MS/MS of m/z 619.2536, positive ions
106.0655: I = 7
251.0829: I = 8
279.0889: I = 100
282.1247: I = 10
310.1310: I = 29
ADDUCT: [2M+H]+
FORMULA: C16H15N5O2
SMILES: CNC(=O)c1cccc(NC(=O)c2ccc3c(c2)nnn3C)c1
INSTRUMENT: Bruker timsTOF Pro 2
COLLISION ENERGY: 40 eV
CCS: 242.3
